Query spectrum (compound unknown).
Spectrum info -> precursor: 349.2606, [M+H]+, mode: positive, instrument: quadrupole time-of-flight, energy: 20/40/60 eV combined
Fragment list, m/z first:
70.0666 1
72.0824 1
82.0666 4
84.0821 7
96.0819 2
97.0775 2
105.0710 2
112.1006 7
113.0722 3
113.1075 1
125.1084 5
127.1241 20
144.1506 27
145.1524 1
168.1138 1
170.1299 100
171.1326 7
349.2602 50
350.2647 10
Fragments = 170.1299 C8H16N3O+, 144.1506 C7H18N3+, 127.1241 C7H15N2+, 125.1084 C7H13N2+, 113.0722 C5H9N2O+, 112.1006 C6H12N2+, 84.0821 C5H10N+, 82.0666 C5H8N+
Formula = C19H32N4O2
Rdbe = 6
Groups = tertiary amine, urea, benzene ring, piperazine
Smiles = CC(C)OCc1cccc(CNC(=O)NCC2CN(C)CCN2C)c1
